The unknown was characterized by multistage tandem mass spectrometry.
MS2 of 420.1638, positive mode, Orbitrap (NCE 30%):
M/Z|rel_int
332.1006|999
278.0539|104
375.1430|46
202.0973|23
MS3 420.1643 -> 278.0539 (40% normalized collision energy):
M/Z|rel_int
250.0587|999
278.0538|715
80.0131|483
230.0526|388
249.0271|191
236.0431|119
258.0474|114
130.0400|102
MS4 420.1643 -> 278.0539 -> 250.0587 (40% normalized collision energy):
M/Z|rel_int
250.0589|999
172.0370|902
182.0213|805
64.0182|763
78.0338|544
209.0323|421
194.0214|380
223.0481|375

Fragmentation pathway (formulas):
C20H21F3N5O2+ -(C7H14N2O)-> C13H7F3N3O+ -(CO)-> C12H7F3N3+
Ionization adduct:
[M+H]+
Give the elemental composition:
C20H20F3N5O2
Give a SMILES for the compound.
CC(NCc1nc2ccc(Oc3cc(F)c(F)c(F)c3)nc2n1C1CCC1)C(N)=O
